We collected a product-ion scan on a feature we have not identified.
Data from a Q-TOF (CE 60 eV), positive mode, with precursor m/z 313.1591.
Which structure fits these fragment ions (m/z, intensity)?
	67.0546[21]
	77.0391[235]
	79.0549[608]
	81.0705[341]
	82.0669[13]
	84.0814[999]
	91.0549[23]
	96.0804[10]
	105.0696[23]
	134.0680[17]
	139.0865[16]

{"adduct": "[M+H]+", "precursor_ion": "C15H25N2O3S+", "fragments": "84.0814 C5H10N+, 81.0705 C6H9+, 79.0549 C6H7+, 77.0391 C6H5+", "formula": "C15H24N2O3S", "rdbe": "5", "smiles": "O=S1(=O)CCCN1C1CCCN(C(=O)C2CC2C2CC2)C1"}
